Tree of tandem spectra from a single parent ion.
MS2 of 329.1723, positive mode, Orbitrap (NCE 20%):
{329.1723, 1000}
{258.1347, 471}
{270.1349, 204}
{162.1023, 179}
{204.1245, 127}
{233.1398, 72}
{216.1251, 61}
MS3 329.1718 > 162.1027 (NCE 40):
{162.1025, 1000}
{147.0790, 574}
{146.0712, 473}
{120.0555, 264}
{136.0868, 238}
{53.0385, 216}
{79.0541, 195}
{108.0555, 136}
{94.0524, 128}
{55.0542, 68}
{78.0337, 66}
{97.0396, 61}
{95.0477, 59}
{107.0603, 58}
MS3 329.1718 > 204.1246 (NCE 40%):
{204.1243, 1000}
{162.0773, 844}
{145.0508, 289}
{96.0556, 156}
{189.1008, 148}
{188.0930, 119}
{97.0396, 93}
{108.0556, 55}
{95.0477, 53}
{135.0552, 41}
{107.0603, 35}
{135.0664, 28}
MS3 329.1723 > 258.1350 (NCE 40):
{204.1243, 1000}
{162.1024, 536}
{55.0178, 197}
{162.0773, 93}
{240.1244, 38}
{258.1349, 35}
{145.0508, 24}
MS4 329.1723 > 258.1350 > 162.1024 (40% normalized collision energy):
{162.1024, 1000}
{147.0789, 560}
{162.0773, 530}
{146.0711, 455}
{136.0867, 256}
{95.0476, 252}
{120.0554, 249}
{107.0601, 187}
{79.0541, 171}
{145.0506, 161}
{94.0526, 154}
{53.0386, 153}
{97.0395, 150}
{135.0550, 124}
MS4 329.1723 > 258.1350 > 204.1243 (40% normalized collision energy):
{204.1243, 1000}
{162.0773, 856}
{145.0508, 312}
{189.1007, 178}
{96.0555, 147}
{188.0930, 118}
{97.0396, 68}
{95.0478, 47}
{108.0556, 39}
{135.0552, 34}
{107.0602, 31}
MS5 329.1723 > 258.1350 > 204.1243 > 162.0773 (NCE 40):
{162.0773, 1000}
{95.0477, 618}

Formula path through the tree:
C16H21N6O2+ -(C7H9N3O2)-> C9H12N3+
C16H21N6O2+ -(C6H7NO2)-> C10H14N5+
C16H21N6O2+ -(C3H5NO)-> C13H16N5O+ -(C4H4N2O)-> C9H12N3+
C16H21N6O2+ -(C3H5NO)-> C13H16N5O+ -(C3H2O)-> C10H14N5+ -(C3H6)-> C7H8N5+
{"adduct": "[M+H]+", "formula": "C16H20N6O2", "smiles": "C1C(C(=O)Nc2cc(C(C)C)nn2-c2ncccn2)CN1C(C)=O"}
